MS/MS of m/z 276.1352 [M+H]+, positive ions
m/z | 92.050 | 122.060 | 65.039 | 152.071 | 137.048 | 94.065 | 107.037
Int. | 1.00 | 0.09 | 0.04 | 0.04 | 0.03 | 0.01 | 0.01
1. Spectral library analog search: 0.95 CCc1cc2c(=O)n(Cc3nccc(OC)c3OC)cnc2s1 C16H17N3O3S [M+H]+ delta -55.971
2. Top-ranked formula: C14H17N3O3
3. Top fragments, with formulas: 152.071 C8H10NO2+; 122.060 C7H8NO+; 92.050 C6H6N+
4. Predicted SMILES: c1(C)ncn(Cc2nccc(OC)c2OC)c(=O)c1C
5. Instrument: Bruker timsTOF Pro 2
6. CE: 40 eV
